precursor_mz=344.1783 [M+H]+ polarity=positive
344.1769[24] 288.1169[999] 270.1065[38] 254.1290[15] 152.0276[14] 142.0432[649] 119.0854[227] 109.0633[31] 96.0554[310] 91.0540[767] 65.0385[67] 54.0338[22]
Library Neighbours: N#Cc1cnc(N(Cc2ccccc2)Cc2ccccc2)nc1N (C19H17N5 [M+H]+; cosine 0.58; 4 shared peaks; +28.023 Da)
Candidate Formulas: C16H23F2N3O3 (+0.8 ppm), C9H23F2N9OS (-1.2 ppm), C12H22FN9S (+2.1 ppm), C19H25N3OS (-2.4 ppm); 22 CHNOPSFCl formulas within 5 ppm
Formula: C19H25N3OS
Diagnostic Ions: 91.0540 = benzyl/tropylium
Smiles: CCC(C(=O)Nc1c2c(nn1C(C)(C)C)CSC2)c1ccccc1
Instrument: Orbitrap ID-X, MSn scans merged into one pseudo-MS2
Collision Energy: NCE 15/20/40/60 merged
